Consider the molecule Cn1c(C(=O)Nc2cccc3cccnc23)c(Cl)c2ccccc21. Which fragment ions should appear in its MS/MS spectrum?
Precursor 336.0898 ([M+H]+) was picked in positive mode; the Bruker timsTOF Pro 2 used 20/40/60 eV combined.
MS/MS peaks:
MZ;Abundance
123.0007;62
128.0505;3
164.0270;23
171.0561;16
192.0219;100
318.0791;7
336.0903;17
